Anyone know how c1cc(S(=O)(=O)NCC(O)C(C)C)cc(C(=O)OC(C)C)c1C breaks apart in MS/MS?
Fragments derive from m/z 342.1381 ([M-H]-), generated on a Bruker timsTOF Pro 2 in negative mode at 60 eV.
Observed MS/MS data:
strong (>30%): 79.9814 [H2NO2S-] 134.0375 [C8H6O2-] 170.0284 [C7H8NO2S-]
medium (5-30%): 90.0473 [C7H6-] 106.0662 177.0914 [C11H13O2-] 105.0587 91.0547 [C7H7-]
weak (<5%): 63.9620 [O2S-] 155.0169 [C7H7O2S-] 107.0494 [C7H7O-] 149.0480 106.0436 [C7H6O-] 256.0667 [C11H14NO4S-] 61.9694 [NOS-]
Ion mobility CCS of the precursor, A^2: 186.7
